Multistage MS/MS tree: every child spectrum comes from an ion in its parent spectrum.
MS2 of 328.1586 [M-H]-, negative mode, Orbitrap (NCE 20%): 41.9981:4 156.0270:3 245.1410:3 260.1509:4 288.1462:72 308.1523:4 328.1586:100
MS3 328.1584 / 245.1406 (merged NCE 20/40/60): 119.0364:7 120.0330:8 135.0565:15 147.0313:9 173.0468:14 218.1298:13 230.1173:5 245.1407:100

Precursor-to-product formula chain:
C14H20F2N5O2-, minus CH3F2NO gives C13H17N4O-
Molecular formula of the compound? C14H21F2N5O2
Structural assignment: N1CCN(C(=O)Nc2cnn(CC(C)C)c2C(F)F)C(C)C1=O
